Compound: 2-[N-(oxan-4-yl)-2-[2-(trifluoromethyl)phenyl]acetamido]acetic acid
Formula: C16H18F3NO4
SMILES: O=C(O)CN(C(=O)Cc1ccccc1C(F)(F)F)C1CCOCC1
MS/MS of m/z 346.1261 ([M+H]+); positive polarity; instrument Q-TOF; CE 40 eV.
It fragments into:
low (≤ 5 %) | 67.0552 [C5H7+] / 76.0401 [C2H6NO2+] / 85.0655 [C5H9O+] / 109.0452 [C7H6F+] / 146.0606 [C9H8NO+] / 148.0560 / 168.0624 / 176.0514
mid (5–30 %) | 88.0400 [C3H6NO2+] / 160.0974 [C7H14NO3+]
high (> 30 %) | 159.0422 [C8H6F3+]
CCS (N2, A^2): 171.2
